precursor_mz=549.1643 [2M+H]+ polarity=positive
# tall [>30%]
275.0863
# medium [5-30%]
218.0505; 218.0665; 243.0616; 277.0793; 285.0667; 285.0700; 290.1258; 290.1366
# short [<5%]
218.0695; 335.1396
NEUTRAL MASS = 274.0776
FORMULA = C14H14N2O2S
PRECURSOR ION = C28H29N4O4S2+
INSTRUMENT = Bruker timsTOF Pro 2
COLLISION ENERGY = 40 eV
CCS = 240.1
